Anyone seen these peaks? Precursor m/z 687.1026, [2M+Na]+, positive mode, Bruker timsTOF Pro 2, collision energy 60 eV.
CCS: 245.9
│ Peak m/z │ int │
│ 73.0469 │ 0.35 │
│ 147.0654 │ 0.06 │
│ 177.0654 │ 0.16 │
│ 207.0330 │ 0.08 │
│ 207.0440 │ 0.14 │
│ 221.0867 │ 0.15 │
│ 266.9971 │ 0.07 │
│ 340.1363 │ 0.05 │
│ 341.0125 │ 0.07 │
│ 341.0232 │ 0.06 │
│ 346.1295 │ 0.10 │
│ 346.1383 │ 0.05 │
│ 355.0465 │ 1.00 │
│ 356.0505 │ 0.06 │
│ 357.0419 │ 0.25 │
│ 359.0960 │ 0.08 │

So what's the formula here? C16H13ClN2O4. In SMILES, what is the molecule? O=C(CC1Oc2ccccc2NC1=O)Nc1ccc(O)c(Cl)c1. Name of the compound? N-(3-chloro-4-hydroxyphenyl)-2-(3-oxo-3,4-dihydro-2H-1,4-benzoxazin-2-yl)acetamide.
